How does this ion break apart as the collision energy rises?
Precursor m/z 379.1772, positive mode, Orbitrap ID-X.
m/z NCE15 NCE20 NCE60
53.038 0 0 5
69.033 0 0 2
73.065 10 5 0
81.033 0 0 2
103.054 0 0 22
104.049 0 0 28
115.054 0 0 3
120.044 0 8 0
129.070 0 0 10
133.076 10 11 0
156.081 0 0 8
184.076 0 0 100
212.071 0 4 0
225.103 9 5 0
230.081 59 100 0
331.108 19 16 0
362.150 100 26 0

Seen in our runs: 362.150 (C21H20N3O3+) tops the low-energy scan, 184.076 (C12H10NO+) tops the high-energy scan.
- What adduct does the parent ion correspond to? [M+NH4]+
- Label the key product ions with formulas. 362.150 C21H20N3O3+; 331.108 C20H15N2O3+; 184.076 C12H10NO+; 133.076 C8H9N2+; 104.049 C7H6N+
- Formula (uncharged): C21H19N3O3
- Elucidated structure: CNC(=O)c1cccc(NC(=O)c2nc(-c3ccccc3)oc2C2CC2)c1
